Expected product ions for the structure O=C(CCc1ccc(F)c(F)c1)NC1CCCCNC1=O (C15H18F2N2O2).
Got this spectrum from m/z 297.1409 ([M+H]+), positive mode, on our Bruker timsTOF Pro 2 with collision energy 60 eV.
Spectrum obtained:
75.0237:23 84.0816:999[C5H10N+] 91.0550:28 101.0203:27 101.0392:152 115.0360:28[C6H5F2+] 121.0456:60 127.0360:276[C7H5F2+] 141.0519:99[C8H7F2+]
CCS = 160.7
